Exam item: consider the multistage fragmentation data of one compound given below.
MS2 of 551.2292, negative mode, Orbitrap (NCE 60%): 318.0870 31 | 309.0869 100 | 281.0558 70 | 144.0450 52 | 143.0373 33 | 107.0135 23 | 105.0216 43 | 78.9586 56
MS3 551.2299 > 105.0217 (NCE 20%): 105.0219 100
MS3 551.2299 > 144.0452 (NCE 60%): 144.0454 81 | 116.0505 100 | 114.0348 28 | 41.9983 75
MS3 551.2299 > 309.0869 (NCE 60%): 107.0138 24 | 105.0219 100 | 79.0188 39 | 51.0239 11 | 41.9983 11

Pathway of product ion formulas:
C32H31N4O5- -(C26H28N3O4)-> C6H3NO-
C32H31N4O5- -(C23H25N3O4)-> C9H6NO-
C32H31N4O5- -(C15H18N2O)-> C17H13N2O4-
Question: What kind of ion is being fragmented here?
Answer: [M-H]-
Question: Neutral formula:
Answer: C32H32N4O5
Question: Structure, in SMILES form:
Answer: c1(C(=O)Nc2cc(NC(=O)c3ccc4c(c3)OCCO4)ccc2C)ccc2nc(OCCN3CCCC3)ccc2c1
